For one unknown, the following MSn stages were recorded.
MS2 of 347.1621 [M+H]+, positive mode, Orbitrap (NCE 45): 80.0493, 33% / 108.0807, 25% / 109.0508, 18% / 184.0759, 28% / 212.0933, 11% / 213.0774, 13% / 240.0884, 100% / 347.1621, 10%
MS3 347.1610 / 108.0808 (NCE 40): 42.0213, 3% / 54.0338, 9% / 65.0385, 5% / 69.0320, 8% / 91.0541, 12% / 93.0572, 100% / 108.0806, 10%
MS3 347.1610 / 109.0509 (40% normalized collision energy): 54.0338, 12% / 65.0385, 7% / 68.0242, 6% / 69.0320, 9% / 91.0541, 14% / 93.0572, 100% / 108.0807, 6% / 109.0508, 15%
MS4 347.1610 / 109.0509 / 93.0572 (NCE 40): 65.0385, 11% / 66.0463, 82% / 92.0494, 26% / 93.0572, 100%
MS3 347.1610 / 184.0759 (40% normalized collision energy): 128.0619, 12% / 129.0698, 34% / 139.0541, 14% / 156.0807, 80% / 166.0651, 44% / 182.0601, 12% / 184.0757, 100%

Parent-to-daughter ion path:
C19H19N6O+, minus C12H9N5O gives C7H10N+
C19H19N6O+, minus C7H9N5 gives C12H10NO+
1. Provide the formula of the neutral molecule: C19H18N6O
2. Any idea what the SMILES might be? CC1=C(C(=O)Nc2ccccc2C)C(c2cccnc2)n2ncnc2N1
3. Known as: 5-methyl-N-(2-methylphenyl)-7-(pyridin-3-yl)-4,7-dihydro[1,2,4]triazolo[1,5-a]pyrimidine-6-carboxamide
